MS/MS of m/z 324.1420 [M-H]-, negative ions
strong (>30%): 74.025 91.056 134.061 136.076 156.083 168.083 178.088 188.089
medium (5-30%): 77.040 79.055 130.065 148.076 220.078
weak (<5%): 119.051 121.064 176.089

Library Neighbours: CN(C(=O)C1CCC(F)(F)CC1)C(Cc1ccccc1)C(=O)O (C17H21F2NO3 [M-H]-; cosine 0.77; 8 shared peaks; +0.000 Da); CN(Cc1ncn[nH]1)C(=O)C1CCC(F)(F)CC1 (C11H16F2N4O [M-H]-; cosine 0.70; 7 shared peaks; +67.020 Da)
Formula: C17H21F2NO3
Fragments: 168.083 C9H11FNO-; 156.083 C8H11FNO-; 136.076 C8H10NO-
Diagnostic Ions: 74.025 = glycinate
Smiles: O=C(O)CN(CCc1ccccc1)C(=O)C1CCC(F)(F)CC1
Name: 2-[1-(4,4-difluorocyclohexyl)-N-(2-phenylethyl)formamido]acetic acid
Instrument: Bruker timsTOF Pro 2
Collision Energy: 40 eV
Ccs: 179.9
